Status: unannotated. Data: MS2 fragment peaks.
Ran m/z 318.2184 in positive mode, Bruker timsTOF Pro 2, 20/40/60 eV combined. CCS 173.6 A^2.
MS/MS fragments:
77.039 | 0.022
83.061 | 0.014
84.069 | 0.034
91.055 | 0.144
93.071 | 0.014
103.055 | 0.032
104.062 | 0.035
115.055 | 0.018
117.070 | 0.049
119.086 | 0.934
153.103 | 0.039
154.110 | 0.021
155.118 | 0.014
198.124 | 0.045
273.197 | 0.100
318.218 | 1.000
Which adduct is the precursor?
[M+H]+
What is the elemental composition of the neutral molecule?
C18H27N3O2
Q: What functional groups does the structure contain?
amide; tertiary amine; benzene ring; piperazine
In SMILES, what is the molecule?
Cc1cccc(CN2CCN(C3(C(N)=O)CCOC3)CC2)c1C
